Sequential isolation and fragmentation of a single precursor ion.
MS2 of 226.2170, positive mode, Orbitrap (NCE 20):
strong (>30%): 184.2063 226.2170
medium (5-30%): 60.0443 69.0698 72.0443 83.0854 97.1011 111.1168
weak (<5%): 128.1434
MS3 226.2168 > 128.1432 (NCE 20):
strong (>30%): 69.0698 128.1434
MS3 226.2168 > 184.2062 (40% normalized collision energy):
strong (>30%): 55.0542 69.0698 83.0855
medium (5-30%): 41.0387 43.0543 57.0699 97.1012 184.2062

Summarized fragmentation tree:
C14H28NO+ -(C6H10O)-> C8H18N+
C14H28NO+ -(C2H2O)-> C12H26N+
ADDUCT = [M+H-H2O]+
FORMULA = C14H29NO2
CLASS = Organic oxygen compounds > Organooxygen compounds > Alcohols and polyols
SMILES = CC(=O)NCCCCCCCCCC(C)(C)O
